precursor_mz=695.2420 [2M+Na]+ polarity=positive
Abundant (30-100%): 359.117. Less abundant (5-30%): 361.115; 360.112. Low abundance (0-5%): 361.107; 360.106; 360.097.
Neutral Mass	336.1256
Formula	C15H20N4O3S
Instrument	Bruker timsTOF Pro 2
Collision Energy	40 eV
Ccs	250.9
